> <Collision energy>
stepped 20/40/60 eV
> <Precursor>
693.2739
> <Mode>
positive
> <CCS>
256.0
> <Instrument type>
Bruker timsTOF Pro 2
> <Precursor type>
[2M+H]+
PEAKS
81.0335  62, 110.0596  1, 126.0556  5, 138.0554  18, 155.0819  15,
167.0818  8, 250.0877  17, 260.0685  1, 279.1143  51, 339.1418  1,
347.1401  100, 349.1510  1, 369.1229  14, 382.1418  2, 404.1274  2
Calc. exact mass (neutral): 346.1329. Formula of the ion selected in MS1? C36H39F2N4O8+. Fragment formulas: 347.1401 C18H20FN2O4+, 279.1143 C14H16FN2O3+, 81.0335 C5H5O+. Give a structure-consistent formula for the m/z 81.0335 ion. C5H5O+. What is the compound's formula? C18H19FN2O4. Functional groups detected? amide, lactam, benzene ring, furan, aryl fluoride. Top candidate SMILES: O=C(NCCOc1ccc(F)cc1)C1CC(=O)N(Cc2ccco2)C1. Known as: N-[2-(4-fluorophenoxy)ethyl]-1-[(furan-2-yl)methyl]-5-oxopyrrolidine-3-carboxamide.
